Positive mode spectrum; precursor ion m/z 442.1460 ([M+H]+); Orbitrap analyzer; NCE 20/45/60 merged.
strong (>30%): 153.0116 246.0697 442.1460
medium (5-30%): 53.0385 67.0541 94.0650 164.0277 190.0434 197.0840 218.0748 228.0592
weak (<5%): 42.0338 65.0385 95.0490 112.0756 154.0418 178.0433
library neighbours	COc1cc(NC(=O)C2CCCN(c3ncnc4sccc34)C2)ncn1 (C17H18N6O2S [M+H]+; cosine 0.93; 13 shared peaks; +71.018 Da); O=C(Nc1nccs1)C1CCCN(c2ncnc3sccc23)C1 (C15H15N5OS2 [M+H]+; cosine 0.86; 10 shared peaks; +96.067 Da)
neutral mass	441.1390
formula	C22H24ClN5OS
fragments	246.0697 C12H12N3OS+, 94.0650 C6H8N+, 67.0541 C5H7+
smiles	O=C(C1CCCN(c2nc3cccnc3s2)C1)N1CCN(c2cccc(Cl)c2)CC1
name	1-(3-CHLOROPHENYL)-4-(1-{[1,3]THIAZOLO[5,4-B]PYRIDIN-2-YL}PIPERIDINE-3-CARBONYL)PIPERAZINE
